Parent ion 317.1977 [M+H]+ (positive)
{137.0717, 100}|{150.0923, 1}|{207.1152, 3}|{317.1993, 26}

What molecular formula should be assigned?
C17H24N4O2
What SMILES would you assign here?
COc1c(C)cnc(CN(C)C(=O)c2c(C)nn(C)c2C)c1C
Common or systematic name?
N-[(4-methoxy-3,5-dimethylpyridin-2-yl)methyl]-N,1,3,5-tetramethyl-1H-pyrazole-4-carboxamide
Which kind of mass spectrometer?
Bruker timsTOF Pro 2
Collision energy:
20 eV
Collision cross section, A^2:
178.5
